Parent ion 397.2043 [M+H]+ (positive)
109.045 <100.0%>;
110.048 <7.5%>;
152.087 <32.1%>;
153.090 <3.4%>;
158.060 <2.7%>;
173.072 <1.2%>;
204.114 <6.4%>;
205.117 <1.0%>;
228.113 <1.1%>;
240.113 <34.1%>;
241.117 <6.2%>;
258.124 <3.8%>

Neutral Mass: 396.1962
Formula: C22H25FN4O2
Fragments: 258.124 C14H16N3O2+; 240.113 C14H14N3O+; 204.114 C11H14N3O+; 152.087 C9H11FN+; 109.045 C7H6F+
Diagnostic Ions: 109.045 = fluorobenzyl
Smiles: Cc1c(NC(=O)CCN(C)Cc2ccc(F)cc2)c(=O)n(-c2ccccc2)n1C
Instrument: Bruker timsTOF Pro 2
Collision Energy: 40 eV
Ccs: 191.5
